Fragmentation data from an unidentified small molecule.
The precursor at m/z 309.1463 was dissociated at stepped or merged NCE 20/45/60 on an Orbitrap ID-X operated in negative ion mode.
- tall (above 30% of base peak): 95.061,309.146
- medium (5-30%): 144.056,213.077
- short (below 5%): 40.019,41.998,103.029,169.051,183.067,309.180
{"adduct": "[M-H]-", "formula": "C16H18N6O", "smiles": "Cc1cc(C)n(CCNC(=O)c2cc(-c3ccccn3)n[nH]2)n1"}
